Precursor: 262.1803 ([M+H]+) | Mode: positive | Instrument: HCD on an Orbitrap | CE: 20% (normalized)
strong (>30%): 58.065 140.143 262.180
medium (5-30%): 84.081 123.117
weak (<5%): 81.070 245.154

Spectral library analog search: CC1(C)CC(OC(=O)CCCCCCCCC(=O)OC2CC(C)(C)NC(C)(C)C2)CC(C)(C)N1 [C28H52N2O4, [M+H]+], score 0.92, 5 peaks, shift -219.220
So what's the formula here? C16H23NO2
Assign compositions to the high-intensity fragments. 140.143 C9H18N+, 123.117 C9H15+, 84.081 C5H10N+, 58.065 C3H8N+
Diagnostic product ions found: 84.081 = tetrahydropyridinium (piperidine type)
RDBE: 6
Top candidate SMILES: c1cccc(C(=O)OC2CC(C)(C)NC(C)(C)C2)c1
